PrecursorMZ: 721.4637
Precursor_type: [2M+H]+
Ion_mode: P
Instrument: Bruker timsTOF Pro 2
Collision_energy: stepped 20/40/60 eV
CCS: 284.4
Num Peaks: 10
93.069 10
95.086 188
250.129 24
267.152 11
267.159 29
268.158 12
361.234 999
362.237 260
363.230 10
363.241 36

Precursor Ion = C36H57N12O4+
Formula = C18H28N6O2
Rdbe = 8
Groups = tertiary amine, urea, pyrrolidine, pyrimidine
Smiles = [nH]1c(N)nc(CN(C)C2CCN(C(=O)NC(C3CC3)C3CC3)C2)cc1=O
